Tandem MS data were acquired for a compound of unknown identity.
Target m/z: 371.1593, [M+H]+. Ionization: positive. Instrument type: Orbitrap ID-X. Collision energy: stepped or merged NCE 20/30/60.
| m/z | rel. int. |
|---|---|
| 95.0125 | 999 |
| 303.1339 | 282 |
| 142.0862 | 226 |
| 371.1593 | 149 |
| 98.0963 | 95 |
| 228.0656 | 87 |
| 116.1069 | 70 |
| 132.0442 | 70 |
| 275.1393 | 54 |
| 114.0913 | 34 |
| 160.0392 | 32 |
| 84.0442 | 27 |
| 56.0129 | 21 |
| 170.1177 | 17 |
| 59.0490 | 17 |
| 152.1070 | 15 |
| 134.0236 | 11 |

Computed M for [M+H]+: 371.1593 - 1.0073 = 370.1520
Candidates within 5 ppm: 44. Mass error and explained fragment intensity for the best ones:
C15H23ClN6O3 0.0 ppm, 96%
C14H23N6O4P +0.5 ppm, 96%
C18H24F2N2O2S -1.7 ppm, 100%
C13H19FN8O4 +1.9 ppm, 96%
C20H22N2O5 -2.3 ppm, 100%
Parsimony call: C20H22N2O5 (-2.3 ppm, RDBE 11) beats C18H24F2N2O2S, which covers the fragments equally but needs more heteroatom kinds.
Explained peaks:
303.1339 C16H19N2O4+, loss of C4H4O
228.0656 C13H10NO3+, loss of C7H13NO2
142.0862 C7H12NO2+, loss of C13H11NO3
98.0963 C6H12N+, loss of C14H11NO5
95.0125 C5H3O2+, loss of C15H20N2O3
Result: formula C20H22N2O5, SMILES CC1CN(C(=O)C2CN(C(=O)c3ccco3)c3ccccc3O2)CC(C)O1
